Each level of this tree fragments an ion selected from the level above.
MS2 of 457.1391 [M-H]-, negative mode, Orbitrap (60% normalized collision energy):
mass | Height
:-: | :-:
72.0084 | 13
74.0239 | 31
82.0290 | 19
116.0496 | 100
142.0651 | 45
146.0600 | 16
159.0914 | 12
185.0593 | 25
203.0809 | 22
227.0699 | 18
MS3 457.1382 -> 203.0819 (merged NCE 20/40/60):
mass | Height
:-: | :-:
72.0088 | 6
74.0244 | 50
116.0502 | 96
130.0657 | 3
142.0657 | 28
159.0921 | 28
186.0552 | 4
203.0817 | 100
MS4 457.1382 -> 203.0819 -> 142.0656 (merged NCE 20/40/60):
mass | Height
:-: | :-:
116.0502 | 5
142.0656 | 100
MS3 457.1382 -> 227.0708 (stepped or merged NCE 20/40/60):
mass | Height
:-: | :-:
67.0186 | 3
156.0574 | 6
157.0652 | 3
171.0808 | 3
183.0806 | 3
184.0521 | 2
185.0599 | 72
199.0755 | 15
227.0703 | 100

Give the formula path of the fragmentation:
C26H21N2O6- -(C15H10O4)-> C11H11N2O2- -(CH3NO2)-> C10H8N-
C26H21N2O6- -(C12H10N2O3)-> C14H11O3-
Neutral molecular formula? C26H22N2O6. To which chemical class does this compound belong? Phenylpropanoids and polyketides > Coumarins and derivatives > Furanocoumarins. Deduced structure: Cc1coc2cc3oc(=O)c(CC(=O)NC(Cc4c[nH]c5ccccc45)C(=O)O)c(C)c3cc12. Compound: EiM07-29544.
